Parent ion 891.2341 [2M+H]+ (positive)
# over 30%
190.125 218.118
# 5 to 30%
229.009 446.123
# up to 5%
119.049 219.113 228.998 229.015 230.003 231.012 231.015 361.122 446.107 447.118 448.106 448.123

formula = C21H23N3O4S2
fragments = 219.113 C12H15N2O2+; 218.118 C13H16NO2+; 119.049 C8H7O+
smiles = Cc1cccc(C(=O)NC(C(=O)Nc2nc3ccc(S(C)(=O)=O)cc3s2)C(C)C)c1
name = (2S)-N-(6-methanesulfonyl-1,3-benzothiazol-2-yl)-3-methyl-2-[(3-methylphenyl)formamido]butanamide
instrument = Bruker timsTOF Pro 2
collision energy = 40 eV
